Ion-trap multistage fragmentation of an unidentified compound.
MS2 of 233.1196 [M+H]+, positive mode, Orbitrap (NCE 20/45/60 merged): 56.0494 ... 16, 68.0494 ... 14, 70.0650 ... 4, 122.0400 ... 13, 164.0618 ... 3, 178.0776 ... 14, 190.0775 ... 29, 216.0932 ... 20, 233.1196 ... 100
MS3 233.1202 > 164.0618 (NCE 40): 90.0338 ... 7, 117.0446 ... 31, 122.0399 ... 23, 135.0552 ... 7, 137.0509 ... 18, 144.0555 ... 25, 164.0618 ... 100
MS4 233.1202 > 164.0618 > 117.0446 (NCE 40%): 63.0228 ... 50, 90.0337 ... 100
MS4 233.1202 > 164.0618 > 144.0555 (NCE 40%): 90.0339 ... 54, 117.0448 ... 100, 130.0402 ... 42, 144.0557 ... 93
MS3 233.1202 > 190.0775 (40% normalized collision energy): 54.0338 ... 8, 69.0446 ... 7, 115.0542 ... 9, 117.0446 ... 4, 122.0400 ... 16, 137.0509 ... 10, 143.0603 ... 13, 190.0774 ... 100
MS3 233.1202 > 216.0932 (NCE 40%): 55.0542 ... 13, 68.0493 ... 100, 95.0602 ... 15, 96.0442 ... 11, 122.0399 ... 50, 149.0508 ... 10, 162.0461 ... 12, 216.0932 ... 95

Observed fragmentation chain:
C12H14FN4+ -(C4H7N)-> C8H7FN3+ -(CH2FN)-> C7H5N2+
C12H14FN4+ -(C4H7N)-> C8H7FN3+ -(FH)-> C8H6N3+
C12H14FN4+ -(C2H5N)-> C10H9FN3+
C12H14FN4+ -(H3N)-> C12H11FN3+
{"formula": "C12H13FN4", "smiles": "NC1CCc2nnc(-c3ccccc3F)n2C1"}
